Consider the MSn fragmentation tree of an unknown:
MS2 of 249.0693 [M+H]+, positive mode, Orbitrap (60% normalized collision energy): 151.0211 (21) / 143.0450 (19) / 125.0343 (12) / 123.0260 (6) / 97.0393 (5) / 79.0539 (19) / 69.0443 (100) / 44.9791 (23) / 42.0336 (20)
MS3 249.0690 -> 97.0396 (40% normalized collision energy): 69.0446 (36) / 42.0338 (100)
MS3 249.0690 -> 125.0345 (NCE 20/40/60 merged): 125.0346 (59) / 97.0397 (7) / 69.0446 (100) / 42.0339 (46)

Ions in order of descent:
C12H13N2O2S+ -(C8H8OS)-> C4H5N2O+
C12H13N2O2S+ -(C7H8S)-> C5H5N2O2+
- Top-ranked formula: C12H12N2O2S
- Record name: Enoximone
- SMILES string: CSc1ccc(C(=O)c2[nH]c(=O)[nH]c2C)cc1
